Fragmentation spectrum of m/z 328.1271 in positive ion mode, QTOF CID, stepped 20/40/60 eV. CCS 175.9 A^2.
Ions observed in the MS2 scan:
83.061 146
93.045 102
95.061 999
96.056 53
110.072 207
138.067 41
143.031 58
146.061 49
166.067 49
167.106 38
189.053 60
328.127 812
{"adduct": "[M+H]+", "formula": "C15H16F3N3O2", "smiles": "Cc1n[nH]cc1CNC(=O)C(C)Oc1ccccc1C(F)(F)F"}
